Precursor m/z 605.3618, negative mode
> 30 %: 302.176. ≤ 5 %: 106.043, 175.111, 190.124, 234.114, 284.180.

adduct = [2M-H]-
formula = C18H25NO3
fragments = 302.176 C18H24NO3-; 106.043 C7H6O-
rdbe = 7
groups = carboxylic acid, tertiary amine, benzene ring, piperidine
smiles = O=C(O)C1CCCCN1Cc1cccc(OC2CCCC2)c1
instrument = Bruker timsTOF Pro 2
collision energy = 60 eV
ccs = 246.9
